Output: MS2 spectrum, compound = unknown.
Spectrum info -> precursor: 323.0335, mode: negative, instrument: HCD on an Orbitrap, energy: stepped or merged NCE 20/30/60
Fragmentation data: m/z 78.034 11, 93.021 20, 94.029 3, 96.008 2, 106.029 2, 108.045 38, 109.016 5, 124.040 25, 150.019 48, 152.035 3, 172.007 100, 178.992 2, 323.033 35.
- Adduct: [M-H]-
- Which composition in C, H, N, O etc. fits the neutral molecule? C13H12N2O6S
- Moieties: carboxylic acid; phenol; methoxy; aniline nitrogen; sulfonamide; benzene ring; pyridine
- In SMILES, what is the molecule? OC(=O)c1ccc(NS(=O)(=O)c2cncc(OC)c2)c(O)c1
